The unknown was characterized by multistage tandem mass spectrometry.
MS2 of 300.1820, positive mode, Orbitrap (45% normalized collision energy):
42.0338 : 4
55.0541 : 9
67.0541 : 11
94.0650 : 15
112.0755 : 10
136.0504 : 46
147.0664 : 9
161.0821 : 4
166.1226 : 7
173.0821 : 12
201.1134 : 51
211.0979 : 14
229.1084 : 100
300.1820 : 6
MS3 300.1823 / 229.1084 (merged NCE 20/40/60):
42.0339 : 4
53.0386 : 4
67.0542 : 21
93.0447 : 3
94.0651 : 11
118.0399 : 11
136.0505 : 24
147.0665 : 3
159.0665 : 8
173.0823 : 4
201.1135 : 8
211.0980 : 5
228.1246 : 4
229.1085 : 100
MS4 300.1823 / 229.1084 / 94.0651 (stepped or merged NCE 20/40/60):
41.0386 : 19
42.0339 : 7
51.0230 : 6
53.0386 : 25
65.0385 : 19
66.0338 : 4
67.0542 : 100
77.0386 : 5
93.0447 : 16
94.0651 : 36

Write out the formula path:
C16H22N5O+, minus C4H9N gives C12H13N4O+, minus C6H5N3O gives C6H8N+
- Ion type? [M+H]+
- Composition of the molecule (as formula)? C16H21N5O
- Deduced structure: O=C(NCC1CC1)C1CCCN(c2ncnc3[nH]ccc23)C1
